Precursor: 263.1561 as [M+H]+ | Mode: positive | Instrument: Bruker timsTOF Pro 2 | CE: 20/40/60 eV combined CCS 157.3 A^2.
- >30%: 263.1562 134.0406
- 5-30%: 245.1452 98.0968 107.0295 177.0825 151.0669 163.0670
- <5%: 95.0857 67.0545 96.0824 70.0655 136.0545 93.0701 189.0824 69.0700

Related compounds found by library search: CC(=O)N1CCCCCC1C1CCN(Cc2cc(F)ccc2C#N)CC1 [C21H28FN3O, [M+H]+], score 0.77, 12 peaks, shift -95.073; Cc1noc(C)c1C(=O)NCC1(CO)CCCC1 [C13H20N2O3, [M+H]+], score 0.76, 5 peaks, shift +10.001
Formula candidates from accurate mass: C12H20F2N2O2 (-1.8 ppm), C15H19FN2O (+2.6 ppm), C10H22N4O2S (+9.4 ppm); 10 CHNOPSFCl formulas within 10 ppm
What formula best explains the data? C15H19FN2O
Annotated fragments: 245.1452 C15H18FN2+; 177.0825 C10H10FN2+; 134.0406 C8H5FN+; 107.0295 C7H4F+; 98.0968 C6H12N+
IHD? 7
Structure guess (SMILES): CC1CCCN(Cc2cc(F)ccc2C#N)C1CO
